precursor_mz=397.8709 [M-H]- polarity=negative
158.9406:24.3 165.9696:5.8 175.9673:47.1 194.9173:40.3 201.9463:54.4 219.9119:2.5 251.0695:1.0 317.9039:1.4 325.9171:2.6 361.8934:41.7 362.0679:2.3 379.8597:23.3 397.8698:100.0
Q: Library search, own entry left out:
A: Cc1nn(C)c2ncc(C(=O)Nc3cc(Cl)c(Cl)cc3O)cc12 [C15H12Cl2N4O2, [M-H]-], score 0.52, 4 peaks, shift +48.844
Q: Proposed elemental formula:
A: C13H6Cl5NO3
Q: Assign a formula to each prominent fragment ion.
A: 361.8934 C13H4Cl4NO3-, 201.9463 C7H2Cl2NO2-, 175.9673 C6H4Cl2NO-
Q: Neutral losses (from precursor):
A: ClH (hydrogen chloride) to 361.8934
Q: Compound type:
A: Benzenoids > Benzene and substituted derivatives > Anilides
Q: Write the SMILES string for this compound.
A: O=C(Nc1cc(Cl)cc(Cl)c1O)c1c(O)c(Cl)cc(Cl)c1Cl
Q: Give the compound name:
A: Oxyclozanide
Q: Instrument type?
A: Orbitrap ID-X
Q: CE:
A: merged NCE 20/30/60
